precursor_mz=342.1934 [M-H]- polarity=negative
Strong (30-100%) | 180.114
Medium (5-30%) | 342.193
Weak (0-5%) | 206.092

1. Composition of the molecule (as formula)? C18H25N5O2
2. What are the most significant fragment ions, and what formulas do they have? 206.092 C10H12N3O2-, 180.114 C9H14N3O-
3. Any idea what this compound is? 3-[(5,6-diethyl-3-oxo-2,3-dihydropyridazin-4-yl)methyl]-1-[(2,6-dimethylpyridin-4-yl)methyl]urea
4. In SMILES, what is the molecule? CCc1n[nH]c(=O)c(CNC(=O)NCc2cc(C)nc(C)c2)c1CC
5. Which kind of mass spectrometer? Bruker timsTOF Pro 2
6. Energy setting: 20 eV
7. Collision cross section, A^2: 198.4
